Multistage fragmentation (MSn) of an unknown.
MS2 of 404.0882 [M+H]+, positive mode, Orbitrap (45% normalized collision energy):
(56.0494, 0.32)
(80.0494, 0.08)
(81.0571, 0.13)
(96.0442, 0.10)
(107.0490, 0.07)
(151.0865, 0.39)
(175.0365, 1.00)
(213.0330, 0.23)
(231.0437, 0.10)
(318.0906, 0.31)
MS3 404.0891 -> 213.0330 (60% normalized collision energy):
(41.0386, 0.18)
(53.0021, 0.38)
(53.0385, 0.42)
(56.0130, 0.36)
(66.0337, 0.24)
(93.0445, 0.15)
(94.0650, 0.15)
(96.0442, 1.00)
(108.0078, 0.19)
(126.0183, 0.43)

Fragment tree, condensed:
C16H17F3N3O4S+ -(C8H8F3NO)-> C8H9N2O3S+
- Molecular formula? C16H16F3N3O4S
- Identify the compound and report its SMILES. c1c(S(=O)(=O)NCc2ccc(OC(F)(F)F)cc2)cn2c1C(=O)NCCC2
- Best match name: 1-OXO-N-{[4-(TRIFLUOROMETHOXY)PHENYL]METHYL}-1H,2H,3H,4H,5H-PYRROLO[1,2-A][1,4]DIAZEPINE-8-SULFONAMIDE
